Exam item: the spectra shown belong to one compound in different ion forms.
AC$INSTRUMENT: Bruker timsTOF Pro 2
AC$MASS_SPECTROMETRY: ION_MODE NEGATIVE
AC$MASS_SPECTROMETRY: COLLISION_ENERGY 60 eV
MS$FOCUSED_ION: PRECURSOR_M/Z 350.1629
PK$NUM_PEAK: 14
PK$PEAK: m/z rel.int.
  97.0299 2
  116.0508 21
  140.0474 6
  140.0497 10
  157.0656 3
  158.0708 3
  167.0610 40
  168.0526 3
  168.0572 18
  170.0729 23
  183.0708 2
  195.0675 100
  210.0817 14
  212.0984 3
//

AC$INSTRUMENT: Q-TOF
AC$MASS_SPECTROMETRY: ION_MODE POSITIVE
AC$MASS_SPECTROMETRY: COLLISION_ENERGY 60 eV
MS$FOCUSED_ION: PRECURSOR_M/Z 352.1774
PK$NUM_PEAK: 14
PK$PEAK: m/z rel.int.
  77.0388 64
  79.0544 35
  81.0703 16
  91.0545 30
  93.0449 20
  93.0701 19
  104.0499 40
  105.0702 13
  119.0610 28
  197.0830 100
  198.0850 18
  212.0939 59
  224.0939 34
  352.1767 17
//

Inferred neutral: 351.1702 from 350.1629 as [M-H]-, 351.1701 from 352.1774 as [M+H]+
Q: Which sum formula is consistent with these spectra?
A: C19H21N5O2
Q: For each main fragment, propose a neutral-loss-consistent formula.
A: from the [M+H]+ precursor, 212.0939 C11H10N5+, 197.0830 C11H9N4+, 104.0499 C7H6N+, 79.0544 C6H7+, 77.0388 C6H5+
Q: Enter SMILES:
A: c1cccc(-c2nnc3ccc(NCC4CC5CC4C(O)C5O)nn23)c1
